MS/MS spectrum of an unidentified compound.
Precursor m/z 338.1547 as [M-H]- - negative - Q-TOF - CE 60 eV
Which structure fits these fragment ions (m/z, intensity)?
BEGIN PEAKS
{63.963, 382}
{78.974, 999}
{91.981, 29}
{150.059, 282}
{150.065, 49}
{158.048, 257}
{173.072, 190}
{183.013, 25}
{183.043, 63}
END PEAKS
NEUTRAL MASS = 339.1617
PRECURSOR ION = C16H24N3O3S-
FRAGMENTS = 150.059 C5H12NO2S-, 78.974 HNO2S-, 63.963 O2S-
FORMULA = C16H25N3O3S
RDBE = 6
GROUPS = lactam, sulfonamide, pyridine
SMILES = CN1C(=O)CC(CNS(=O)(=O)CC(C)(C)C)C1c1cccnc1
